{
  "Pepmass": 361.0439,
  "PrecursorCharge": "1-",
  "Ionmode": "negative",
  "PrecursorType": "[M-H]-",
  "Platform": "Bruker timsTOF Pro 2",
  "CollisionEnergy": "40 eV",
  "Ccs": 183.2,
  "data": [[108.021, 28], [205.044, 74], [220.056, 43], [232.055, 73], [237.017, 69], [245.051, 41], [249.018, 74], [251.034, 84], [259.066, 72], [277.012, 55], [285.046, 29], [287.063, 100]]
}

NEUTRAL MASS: 362.0507
FORMULA: C15H14N4O3S2
RDBE: 11
SMILES: O=C(CSc1nc2sc3c(c2c(=O)[nH]1)CCCC3)Nc1ccon1
